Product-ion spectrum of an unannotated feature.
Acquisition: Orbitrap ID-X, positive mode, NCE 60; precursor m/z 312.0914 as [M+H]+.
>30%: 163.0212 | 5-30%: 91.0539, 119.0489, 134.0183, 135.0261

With [M+H]+ as the ion type, we get M = 312.0914 - 1.0073 = 311.0841.
Accurate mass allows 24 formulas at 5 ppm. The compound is C15H13N5OS (+0.1 ppm, 12 rings plus double bonds).
Key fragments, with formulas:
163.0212 C9H7OS+, loss of C6H7N5
135.0261 C8H7S+, loss of C7H7N5O
134.0183 C8H6S+, loss of C7H8N5O
Structure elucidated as c1ccoc1-c1csc(CNc2cc(C)nc3ncnn23)c1; its formula is C15H13N5OS.
